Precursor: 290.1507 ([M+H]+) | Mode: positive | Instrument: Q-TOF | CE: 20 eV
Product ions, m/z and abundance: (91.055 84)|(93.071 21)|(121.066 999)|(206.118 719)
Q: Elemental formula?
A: C15H19N3O3
Q: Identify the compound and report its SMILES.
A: COc1ccccc1CN1CCOCC1c1nc(C)no1
